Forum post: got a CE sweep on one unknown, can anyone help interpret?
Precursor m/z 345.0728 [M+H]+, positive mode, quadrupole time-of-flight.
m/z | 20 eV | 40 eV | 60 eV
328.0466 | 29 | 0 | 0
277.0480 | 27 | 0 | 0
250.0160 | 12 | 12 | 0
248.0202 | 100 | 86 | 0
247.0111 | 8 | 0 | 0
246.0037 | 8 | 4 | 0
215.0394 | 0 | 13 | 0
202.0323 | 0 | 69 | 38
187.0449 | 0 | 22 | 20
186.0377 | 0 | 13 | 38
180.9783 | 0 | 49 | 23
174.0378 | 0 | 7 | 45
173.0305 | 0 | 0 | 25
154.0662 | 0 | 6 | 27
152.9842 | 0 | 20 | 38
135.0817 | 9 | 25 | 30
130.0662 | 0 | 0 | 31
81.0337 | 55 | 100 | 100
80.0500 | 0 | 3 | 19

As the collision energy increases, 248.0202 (C12H10NOS2+) gives way to 81.0337 (C5H5O+) as the dominant ion.
1. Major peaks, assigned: 328.0466 C17H14NO2S2+; 277.0480 C13H13N2OS2+; 248.0202 C12H10NOS2+; 215.0394 C12H9NOS+; 202.0323 C11H8NOS+; 187.0449 C11H9NS+; 186.0377 C11H8NS+; 180.9783 C8H5OS2+
2. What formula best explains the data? C17H16N2O2S2
3. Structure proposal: O=C(NCc1ccco1)c1c(-n2cccc2)sc2c1CCSC2
